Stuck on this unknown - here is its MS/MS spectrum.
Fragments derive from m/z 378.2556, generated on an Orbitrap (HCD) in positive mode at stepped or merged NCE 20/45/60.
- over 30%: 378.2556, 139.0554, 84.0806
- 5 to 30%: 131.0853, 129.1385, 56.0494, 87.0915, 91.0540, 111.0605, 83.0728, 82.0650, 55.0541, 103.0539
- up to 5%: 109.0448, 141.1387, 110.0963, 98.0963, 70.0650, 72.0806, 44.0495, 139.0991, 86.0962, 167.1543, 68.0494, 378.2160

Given [M+H]+, one obtains M = 378.2556 - 1.0073 = 377.2483 Da.
Candidate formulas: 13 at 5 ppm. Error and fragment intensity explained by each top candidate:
C14H32FN9S -0.6 ppm, 65%
C21H32FN3O2 +1.2 ppm, 100%
C18H33F2N3O3 -1.8 ppm, 60%
C24H31N3O +4.3 ppm, 71%
C21H35N3OS -4.7 ppm, 71%
No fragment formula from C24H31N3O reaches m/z 139.0554, yet C21H32FN3O2 explains it as C8H8FO+.
In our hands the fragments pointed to C21H32FN3O2: +1.2 ppm, RDBE 7.
Observed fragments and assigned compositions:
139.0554 C8H8FO+, loss of C13H25N3O
129.1385 C7H17N2+, loss of C14H16FNO2
111.0605 C7H8F+, loss of C14H25N3O2
91.0540 C7H7+, loss of C14H26FN3O2
87.0915 C4H11N2+, loss of C17H22FNO2
84.0806 C5H10N+, loss of C16H23FN2O2; tetrahydropyridinium (piperidine type)
56.0494 C3H6N+, loss of C18H27FN2O2
Substructure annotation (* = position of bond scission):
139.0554 *C(C)Oc1cccc(F)c1
129.1385 *N1CCN(C(C)C)CC1
87.0915 *N1CCN(*)CC1
56.0494 *N(*)C(C)C
The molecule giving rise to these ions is C1CC(N2CCN(C(C)C)CC2)CCN1C(=O)C(C)Oc1cccc(F)c1 (C21H32FN3O2).
Stereochemical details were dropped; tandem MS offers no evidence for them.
